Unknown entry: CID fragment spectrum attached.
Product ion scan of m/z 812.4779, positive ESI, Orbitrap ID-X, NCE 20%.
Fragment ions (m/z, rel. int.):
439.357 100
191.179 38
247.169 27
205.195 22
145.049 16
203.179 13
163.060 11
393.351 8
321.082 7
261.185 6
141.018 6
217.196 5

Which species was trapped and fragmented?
[M+NH4]+
Provide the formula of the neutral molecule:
C42H66O14
Structure, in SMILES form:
CC1(C)CCC2(C(=O)O)CCC3(C)C(=CCC4C5(C)CCC(OC6OC(C(=O)O)C(O)C(O)C6OC6OC(CO)C(O)C(O)C6O)C(C)(C)C5CCC43C)C2C1
Name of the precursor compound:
Zingibroside R1
Occurrence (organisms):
Hedera taurica, Panax japonicus
